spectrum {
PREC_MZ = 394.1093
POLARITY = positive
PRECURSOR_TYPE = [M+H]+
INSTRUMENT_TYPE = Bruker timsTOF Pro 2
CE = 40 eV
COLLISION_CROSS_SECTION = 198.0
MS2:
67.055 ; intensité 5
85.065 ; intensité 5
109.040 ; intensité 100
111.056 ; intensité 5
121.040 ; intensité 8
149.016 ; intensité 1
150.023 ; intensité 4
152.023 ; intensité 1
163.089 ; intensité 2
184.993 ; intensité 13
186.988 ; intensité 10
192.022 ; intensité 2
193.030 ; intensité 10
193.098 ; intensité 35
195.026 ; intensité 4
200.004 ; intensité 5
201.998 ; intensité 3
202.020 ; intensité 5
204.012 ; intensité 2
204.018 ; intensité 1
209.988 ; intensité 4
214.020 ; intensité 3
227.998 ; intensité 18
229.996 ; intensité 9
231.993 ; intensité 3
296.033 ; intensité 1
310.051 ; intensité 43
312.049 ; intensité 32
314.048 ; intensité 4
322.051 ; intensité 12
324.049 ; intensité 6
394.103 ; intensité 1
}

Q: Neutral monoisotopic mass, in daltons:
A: 393.1011
Q: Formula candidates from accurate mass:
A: C17H26Cl2NO3P (-1.8 ppm), C19H21Cl2N3O2 (+2.4 ppm), C12H14F3N7O5 (+3.0 ppm); 152 CHNOPSFCl formulas within 10 ppm
Q: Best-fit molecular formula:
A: C19H21Cl2N3O2
Q: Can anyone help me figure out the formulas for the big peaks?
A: 322.051 C15H14Cl2N3O+, 310.051 C14H14Cl2N3O+, 227.998 C10H8Cl2NO+, 193.098 C10H13N2O2+, 184.993 C9H7Cl2+, 121.040 C6H5N2O+, 109.040 C5H5N2O+, 67.055 C5H7+
Q: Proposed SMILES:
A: Cc1c(C(=O)N2CCc3c(Cl)cc(Cl)cc3C2)cnn1C1CCOCC1
